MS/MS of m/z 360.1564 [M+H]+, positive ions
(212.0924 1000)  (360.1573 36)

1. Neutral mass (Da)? 359.1481
2. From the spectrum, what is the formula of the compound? C18H21N3O5
3. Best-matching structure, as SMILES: COc1ccc(-c2noc(CCC(=O)N3CCC(C)(C(=O)O)C3)n2)cc1
4. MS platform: Bruker timsTOF Pro 2
5. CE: 20 eV
6. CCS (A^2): 187.9
